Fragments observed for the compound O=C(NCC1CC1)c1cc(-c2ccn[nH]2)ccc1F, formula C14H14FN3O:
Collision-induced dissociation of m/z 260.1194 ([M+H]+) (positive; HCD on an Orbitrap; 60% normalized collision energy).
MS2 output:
# Strong, above 30% of base peak
189.046 [C10H6FN2O+],161.051 [C9H6FN2+],152.050 [C8H7FNO+],134.040 [C8H5FN+],55.054 [C4H7+]
# Medium, 5-30%
163.066 [C9H8FN2+],160.043 [C9H5FN2+],159.055,141.045 [C9H5N2+],136.056 [C8H7FN+],133.045,109.045 [C7H6F+],107.029 [C7H4F+],44.013 [CH2NO+]
# Weak, below 5%
162.046,132.044 [C8H6NO+],116.049,114.034,53.039 [C4H5+]
